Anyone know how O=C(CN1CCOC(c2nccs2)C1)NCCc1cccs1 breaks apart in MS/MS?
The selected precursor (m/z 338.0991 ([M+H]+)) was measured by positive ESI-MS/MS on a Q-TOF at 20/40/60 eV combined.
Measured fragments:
m_z: [84.044, 98.060, 100.022, 101.071, 111.027, 112.022, 155.064, 183.059, 185.057, 239.086, 253.101, 338.100]
abundance: [10, 22, 5, 5, 35, 55, 6, 64, 4, 49, 9, 100]
label: ["C4H6NO+", "C5H8NO+", "C4H6NS+", "C4H9N2O+", "C6H7S+", "C5H6NS+", "C7H11N2S+", "C8H11N2OS+", null, "C11H15N2O2S+", "C12H17N2O2S+", "C15H20N3O2S2+"]
CCS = 175.6
